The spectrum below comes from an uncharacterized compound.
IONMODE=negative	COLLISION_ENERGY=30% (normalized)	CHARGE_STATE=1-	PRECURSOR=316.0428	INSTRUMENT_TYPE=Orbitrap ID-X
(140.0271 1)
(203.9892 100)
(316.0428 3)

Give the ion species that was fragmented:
[M-H]-
Which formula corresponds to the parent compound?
C13H16ClNO4S
Top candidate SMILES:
Cc1cc(Cl)ccc1S(=O)(=O)NCC1(C(=O)O)CCC1
